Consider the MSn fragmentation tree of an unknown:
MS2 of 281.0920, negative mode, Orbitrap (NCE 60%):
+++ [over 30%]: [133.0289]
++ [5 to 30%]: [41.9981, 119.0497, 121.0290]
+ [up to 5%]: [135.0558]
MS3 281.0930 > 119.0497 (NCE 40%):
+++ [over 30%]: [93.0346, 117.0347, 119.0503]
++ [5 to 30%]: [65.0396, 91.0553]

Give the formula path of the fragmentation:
C16H13N2O3- -(C8H6N2O2)-> C8H7O-
{"adduct": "[M-H]-", "formula": "C16H14N2O3", "name": "N-(3-carbamoylphenyl)-2,3-dihydro-1-benzofuran-3-carboxamide", "smiles": "NC(=O)c1cccc(NC(=O)C2COc3ccccc32)c1"}
